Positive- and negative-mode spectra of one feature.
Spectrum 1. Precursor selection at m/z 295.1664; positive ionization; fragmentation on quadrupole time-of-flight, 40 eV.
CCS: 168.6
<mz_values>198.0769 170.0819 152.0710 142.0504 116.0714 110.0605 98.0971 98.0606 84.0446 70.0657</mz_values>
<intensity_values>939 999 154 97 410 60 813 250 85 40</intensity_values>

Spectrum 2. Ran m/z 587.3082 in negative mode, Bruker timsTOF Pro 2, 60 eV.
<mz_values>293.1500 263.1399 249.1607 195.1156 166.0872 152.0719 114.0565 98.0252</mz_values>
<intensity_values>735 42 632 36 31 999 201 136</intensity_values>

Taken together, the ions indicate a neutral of 294.1591 from 295.1664 as [M+H]+, 294.1577 from 587.3082 as [2M-H]-.
{"formula": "C15H22N2O4", "fragments": "from the [M+H]+ precursor, 198.0769 C9H12NO4+, 170.0819 C8H12NO3+, 116.0714 C5H10NO2+, 98.0971 C6H12N+, 98.0606 C5H8NO+", "smiles": "C1CCC(N2CC(C(=O)N3CCC(C(=O)O)C3)CC2=O)C1", "name": "1-(1-cyclopentyl-5-oxopyrrolidine-3-carbonyl)pyrrolidine-3-carboxylic acid"}
